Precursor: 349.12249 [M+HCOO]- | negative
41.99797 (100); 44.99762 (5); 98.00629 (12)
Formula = C16H20N2O2S
Fragments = 41.99797 CNO-
Smiles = C(CC(C)(O)CNC(=O)Nc1cccs1)c1ccccc1
Instrument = Orbitrap ID-X
Collision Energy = 60% (normalized)
